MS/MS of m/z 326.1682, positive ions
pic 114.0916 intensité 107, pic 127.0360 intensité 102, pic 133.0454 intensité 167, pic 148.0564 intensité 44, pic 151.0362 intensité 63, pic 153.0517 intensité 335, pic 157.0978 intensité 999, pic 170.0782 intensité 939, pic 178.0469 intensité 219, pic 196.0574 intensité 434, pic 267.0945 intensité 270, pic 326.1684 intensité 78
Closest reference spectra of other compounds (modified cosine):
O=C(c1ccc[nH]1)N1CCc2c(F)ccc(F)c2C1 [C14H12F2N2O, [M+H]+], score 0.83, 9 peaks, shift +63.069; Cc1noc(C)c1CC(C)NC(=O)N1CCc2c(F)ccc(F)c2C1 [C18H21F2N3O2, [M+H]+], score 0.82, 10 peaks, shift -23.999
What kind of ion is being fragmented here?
[M+H]+
Formula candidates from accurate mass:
C11H19N9O3 (-0.5 ppm), C16H21F2N3O2 (+2.3 ppm), C15H26ClF2NO2 (-3.4 ppm), C12H28N3O3PS (+6.2 ppm); 29 CHNOPSFCl formulas within 10 ppm
Formula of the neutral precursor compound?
C16H21F2N3O2
Which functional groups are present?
amide, urea, benzene ring, aryl fluoride
2D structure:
CCCNC(=O)CCNC(=O)N1CCc2c(F)ccc(F)c2C1
Compound:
3-[(5,8-difluoro-1,2,3,4-tetrahydroisoquinoline-2-carbonyl)amino]-N-propylpropanamide
Which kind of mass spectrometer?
Bruker timsTOF Pro 2
Which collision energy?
stepped 20/40/60 eV
CCS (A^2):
180.7
